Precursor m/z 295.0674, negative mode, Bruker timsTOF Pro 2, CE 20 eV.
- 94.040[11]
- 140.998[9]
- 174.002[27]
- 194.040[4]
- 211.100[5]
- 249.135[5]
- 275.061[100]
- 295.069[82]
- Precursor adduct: [M-H]-
- Empirical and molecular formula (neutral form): C12H13FN4O2S
- Assign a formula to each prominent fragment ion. 275.061 C12H11N4O2S-, 94.040 C4H4N3-
- Name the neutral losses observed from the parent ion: FH (hydrogen fluoride) to 275.061
- Give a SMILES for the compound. O=S(=O)(NCCNc1ncccn1)c1ccccc1F
